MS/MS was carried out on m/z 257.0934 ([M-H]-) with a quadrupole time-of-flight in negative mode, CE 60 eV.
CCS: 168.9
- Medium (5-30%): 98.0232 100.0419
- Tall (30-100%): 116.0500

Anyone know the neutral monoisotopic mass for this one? 258.1004
Assigned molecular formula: C14H14N2O3
Which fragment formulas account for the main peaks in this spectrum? 116.0500 C8H6N-; 100.0419 C4H6NO2-; 98.0232 C4H4NO2-
Predicted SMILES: O=C(O)C1CN(C(=O)Cn2ccc3ccccc32)C1
Identify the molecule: 1-[2-(1H-indol-1-yl)acetyl]azetidine-3-carboxylic acid
